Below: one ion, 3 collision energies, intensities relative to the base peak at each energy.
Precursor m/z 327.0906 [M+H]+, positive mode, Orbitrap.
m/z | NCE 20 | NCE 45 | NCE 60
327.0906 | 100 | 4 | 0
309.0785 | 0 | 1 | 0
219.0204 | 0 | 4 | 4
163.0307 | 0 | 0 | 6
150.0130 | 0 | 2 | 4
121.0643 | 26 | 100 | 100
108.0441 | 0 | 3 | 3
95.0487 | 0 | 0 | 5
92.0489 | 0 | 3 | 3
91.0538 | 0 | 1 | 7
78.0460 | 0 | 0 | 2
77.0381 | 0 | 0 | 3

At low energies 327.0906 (C16H15N4O2S+) dominates the spectrum; 121.0643 (C8H9O+) does so at high energies.
Question: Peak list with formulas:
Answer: 121.0643 C8H9O+
Question: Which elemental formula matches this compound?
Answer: C16H14N4O2S
Question: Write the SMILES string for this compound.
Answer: COc1ccc(Cc2nn3c(-c4ccoc4C)nnc3s2)cc1
